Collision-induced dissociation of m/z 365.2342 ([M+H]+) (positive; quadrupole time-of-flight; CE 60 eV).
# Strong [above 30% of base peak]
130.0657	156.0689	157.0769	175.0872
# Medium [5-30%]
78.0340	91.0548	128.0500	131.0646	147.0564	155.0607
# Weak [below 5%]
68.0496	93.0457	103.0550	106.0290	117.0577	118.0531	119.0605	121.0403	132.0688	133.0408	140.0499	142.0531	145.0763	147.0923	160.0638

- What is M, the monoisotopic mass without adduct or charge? 364.2263
- Precursor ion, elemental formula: C22H29N4O+
- Propose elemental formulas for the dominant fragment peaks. 157.0769 C10H9N2+, 156.0689 C10H8N2+, 130.0657 C9H8N+
- Which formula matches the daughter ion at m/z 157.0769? C10H9N2+
- Which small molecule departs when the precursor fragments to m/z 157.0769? C12H20N2O
- Any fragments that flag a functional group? 91.0548 = benzyl/tropylium
- Write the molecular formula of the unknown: C22H28N4O
- From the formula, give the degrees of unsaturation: 11
- What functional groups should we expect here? amide, tertiary amine, aniline nitrogen, benzene ring, pyridine, piperidine, pyrrolidine
- Putative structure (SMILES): O=C(NC1CCN(Cc2ccccc2)CC1)c1cccnc1N1CCCC1
